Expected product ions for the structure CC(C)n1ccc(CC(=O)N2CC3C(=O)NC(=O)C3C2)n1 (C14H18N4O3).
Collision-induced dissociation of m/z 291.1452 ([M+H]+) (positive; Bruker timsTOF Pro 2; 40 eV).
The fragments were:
# MZ,Relative intensity [%],label
151.0881,7,C8H11N2O+
141.0667,5,C6H9N2O2+
123.0924,74,C7H11N2+
112.0401,7,C5H6NO2+
109.0400,28,C5H5N2O+
81.0453,100,C4H5N2+
Ion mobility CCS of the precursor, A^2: 170.4
